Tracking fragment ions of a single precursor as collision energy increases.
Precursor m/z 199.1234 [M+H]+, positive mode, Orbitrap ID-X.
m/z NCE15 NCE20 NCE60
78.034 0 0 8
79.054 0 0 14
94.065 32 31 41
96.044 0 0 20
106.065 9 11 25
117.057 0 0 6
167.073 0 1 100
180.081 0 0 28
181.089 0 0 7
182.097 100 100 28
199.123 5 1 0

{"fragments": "182.097 C13H12N+, 106.065 C7H8N+, 94.065 C6H8N+, 79.054 C6H7+", "formula": "C13H14N2", "name": "Lanicemine", "smiles": "NC(Cc1ccccn1)c1ccccc1"}
